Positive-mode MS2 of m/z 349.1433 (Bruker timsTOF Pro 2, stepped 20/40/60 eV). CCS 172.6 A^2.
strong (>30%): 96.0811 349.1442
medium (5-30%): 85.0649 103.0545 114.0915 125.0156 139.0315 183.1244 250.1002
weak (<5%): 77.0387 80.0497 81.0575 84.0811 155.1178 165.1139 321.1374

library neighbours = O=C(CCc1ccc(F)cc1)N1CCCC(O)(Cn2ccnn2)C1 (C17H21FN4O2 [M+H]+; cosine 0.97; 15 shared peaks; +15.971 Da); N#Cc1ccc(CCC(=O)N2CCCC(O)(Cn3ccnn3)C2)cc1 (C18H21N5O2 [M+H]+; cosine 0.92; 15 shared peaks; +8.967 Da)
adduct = [M+H]+
formula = C17H21ClN4O2
diagnostic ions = 125.0156 = chlorobenzyl, 84.0811 = tetrahydropyridinium (piperidine type)
groups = amide; alcohol; benzene ring; piperidine; aryl chloride
smiles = O=C(CCc1ccc(Cl)cc1)N1CCCC(O)(Cn2ccnn2)C1
